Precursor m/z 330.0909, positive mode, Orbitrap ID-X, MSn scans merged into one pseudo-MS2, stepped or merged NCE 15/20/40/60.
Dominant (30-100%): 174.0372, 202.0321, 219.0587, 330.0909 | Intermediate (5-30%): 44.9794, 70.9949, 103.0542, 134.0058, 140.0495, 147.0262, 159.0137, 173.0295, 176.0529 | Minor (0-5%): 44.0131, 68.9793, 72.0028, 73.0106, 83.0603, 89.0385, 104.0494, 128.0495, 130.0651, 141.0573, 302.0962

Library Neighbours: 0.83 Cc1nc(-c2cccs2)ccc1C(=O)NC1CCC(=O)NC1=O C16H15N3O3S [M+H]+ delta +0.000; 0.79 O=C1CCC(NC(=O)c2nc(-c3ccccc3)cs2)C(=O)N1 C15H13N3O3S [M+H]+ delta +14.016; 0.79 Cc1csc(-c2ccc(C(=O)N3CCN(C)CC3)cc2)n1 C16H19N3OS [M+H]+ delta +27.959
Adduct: [M+H]+
Formula: C16H15N3O3S
Fragments: 219.0587 C11H11N2OS+; 202.0321 C11H8NOS+; 176.0529 C10H10NS+; 174.0372 C10H8NS+; 173.0295 C10H7NS+; 159.0137 C9H5NS+; 140.0495 C10H6N+; 44.0131 CH2NO+
Rdbe: 11
Smiles: Cc1csc(-c2cccc(C(=O)NC3CCC(=O)NC3=O)c2)n1
